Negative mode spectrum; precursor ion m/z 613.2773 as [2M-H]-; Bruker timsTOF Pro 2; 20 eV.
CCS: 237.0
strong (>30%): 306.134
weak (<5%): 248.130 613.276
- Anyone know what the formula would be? C16H21NO5
- Precursor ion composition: C32H41N2O10-
- 2D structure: CC1(C)OCCC1CNC(=O)c1cccc(OCC(=O)O)c1
